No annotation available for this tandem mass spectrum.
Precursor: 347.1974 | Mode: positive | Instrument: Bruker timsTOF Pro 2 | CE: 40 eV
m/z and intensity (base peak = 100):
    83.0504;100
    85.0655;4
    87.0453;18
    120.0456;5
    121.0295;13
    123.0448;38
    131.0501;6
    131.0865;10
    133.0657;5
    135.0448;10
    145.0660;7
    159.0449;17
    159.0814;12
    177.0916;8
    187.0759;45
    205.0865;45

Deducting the [M+H]+ adduct from the precursor gives 347.1974 - 1.0073 = 346.1901 Da.
Note: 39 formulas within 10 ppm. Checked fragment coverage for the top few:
C19H26N2O4 +2.5 ppm, 100%
C17H23FN6O -4.7 ppm, 91%
C14H24F2N6O2 -8.0 ppm, 92%
Scoring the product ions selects C19H26N2O4 (mass error +2.5 ppm, RDBE 8).
Which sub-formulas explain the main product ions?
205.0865 C12H13O3+, loss of C7H14N2O
187.0759 C12H11O2+, loss of C7H16N2O2
159.0449 C10H7O2+, loss of C9H20N2O2
123.0448 C7H7O2+, loss of C12H20N2O2
121.0295 C7H5O2+, loss of C12H22N2O2
87.0453 C4H7O2+, loss of C15H20N2O2
83.0504 C5H7O+, loss of C14H20N2O3
Proposed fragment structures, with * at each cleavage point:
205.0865 *C(=O)c1ccccc1OCC1CCCO1
123.0448 *Oc1ccccc1C(*)=O
121.0295 *Oc1ccccc1C(*)=O
83.0504 *CC1CCCO1
Best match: N-[(1-carbamoylcyclopentyl)methyl]-2-[(oxolan-2-yl)methoxy]benzamide (C19H26N2O4), SMILES NC(=O)C1(CNC(=O)c2ccccc2OCC2CCCO2)CCCC1
